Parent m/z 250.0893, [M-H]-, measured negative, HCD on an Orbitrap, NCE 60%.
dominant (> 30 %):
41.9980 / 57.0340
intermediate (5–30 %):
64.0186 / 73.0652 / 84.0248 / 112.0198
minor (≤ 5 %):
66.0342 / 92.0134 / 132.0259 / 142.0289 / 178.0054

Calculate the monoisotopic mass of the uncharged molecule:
251.0969
Neutral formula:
C10H15F2NO4
Calculated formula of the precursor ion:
C10H14F2NO4-
Identify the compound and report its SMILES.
C(=O)(NCC1C(C(=O)O)C1(F)F)OC(C)(C)C
